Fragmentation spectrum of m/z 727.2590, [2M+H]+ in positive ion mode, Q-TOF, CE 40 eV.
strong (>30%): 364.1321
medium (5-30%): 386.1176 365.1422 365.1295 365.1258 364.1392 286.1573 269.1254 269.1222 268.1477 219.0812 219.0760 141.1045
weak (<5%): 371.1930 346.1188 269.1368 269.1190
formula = C17H21N3O4S
groups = amide; sulfonamide; benzene ring; piperidine
name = N-{[1-(5-phenyl-1,2-oxazole-3-carbonyl)piperidin-2-yl]methyl}methanesulfonamide
smiles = CS(=O)(=O)NCC1CCCCN1C(=O)c1cc(-c2ccccc2)on1
